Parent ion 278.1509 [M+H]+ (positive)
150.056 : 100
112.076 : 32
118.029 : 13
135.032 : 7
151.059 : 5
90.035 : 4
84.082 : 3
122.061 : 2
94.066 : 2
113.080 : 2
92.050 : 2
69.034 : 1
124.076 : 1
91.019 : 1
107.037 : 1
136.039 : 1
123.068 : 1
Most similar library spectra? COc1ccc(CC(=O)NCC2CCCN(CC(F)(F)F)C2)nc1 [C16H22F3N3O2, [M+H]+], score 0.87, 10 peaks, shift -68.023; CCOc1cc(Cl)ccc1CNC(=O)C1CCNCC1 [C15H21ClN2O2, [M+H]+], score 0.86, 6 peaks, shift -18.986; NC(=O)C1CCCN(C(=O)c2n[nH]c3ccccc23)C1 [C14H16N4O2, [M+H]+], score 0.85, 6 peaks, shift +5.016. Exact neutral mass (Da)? 277.1426. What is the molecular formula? C14H19N3O3. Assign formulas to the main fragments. 150.056 C8H8NO2+, 135.032 C7H5NO2+, 118.029 C7H4NO+, 112.076 C6H10NO+, 90.035 C6H4N+. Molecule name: 2-(5-methoxypyridin-2-yl)-N-[2-(2-oxopyrrolidin-1-yl)ethyl]acetamide. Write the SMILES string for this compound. COc1ccc(CC(=O)NCCN2CCCC2=O)nc1. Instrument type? Bruker timsTOF Pro 2. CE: 40 eV. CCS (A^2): 163.5.
